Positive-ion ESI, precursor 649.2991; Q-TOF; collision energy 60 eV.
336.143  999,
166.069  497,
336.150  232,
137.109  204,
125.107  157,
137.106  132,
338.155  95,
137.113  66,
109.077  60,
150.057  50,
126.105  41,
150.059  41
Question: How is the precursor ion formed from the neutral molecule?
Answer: [2M+Na]+
Question: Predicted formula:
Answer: C16H19N5O2
Question: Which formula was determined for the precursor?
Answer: C32H38N10NaO4+
Question: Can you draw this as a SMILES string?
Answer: COc1ccc(-c2nnc(CNCCn3cc(C)cn3)o2)cc1
